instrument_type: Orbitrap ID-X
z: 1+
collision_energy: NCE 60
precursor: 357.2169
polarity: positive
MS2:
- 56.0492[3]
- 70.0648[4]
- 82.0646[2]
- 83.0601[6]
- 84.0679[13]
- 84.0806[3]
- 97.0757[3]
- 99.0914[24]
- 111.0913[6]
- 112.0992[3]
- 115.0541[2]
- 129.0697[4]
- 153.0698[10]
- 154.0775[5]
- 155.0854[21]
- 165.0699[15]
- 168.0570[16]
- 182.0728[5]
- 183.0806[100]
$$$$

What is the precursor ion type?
[M+H]+
Which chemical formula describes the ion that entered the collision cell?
C21H29N2O3+
Annotate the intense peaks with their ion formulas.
183.0806 C13H11O+; 155.0854 C12H11+; 99.0914 C5H11N2+
Give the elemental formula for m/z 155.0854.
C12H11+
Fragment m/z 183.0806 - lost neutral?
C8H18N2O2
What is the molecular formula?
C21H28N2O3
Which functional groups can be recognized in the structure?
alcohol, tertiary amine, benzene ring, piperazine
Structure, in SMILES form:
OCCOCCN1CCN(Cc2cccc(Oc3ccccc3)c2)CC1
